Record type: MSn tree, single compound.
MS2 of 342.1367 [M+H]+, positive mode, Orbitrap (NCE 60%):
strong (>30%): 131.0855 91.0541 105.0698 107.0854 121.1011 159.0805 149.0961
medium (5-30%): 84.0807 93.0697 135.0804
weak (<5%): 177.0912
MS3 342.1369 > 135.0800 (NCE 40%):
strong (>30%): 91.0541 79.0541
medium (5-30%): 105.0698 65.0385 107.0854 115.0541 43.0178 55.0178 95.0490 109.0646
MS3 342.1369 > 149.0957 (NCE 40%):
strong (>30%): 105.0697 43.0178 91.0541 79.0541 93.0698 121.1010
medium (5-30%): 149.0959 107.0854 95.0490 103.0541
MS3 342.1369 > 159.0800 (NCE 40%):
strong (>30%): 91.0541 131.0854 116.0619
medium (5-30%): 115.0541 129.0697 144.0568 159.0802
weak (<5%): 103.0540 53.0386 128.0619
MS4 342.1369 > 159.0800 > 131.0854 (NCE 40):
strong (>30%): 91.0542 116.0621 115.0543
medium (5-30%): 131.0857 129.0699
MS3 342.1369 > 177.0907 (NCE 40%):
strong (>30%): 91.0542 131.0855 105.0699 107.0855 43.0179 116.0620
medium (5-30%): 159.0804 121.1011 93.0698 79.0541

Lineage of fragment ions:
C16H24NO5S+ -(C7H13NO4S)-> C9H11O+
C16H24NO5S+ -(C6H11NO4S)-> C10H13O+
C16H24NO5S+ -(C5H13NO4S)-> C11H11O+ -(CO)-> C10H11+
C16H24NO5S+ -(C5H11NO3S)-> C11H13O2+
FORMULA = C16H23NO5S
SMILES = Cc1cc(C)c(S(=O)(=O)N(C)C2CCOC2)c(C)c1CC(=O)O
NAME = 2-{2,4,6-trimethyl-3-[methyl(oxolan-3-yl)sulfamoyl]phenyl}acetic acid
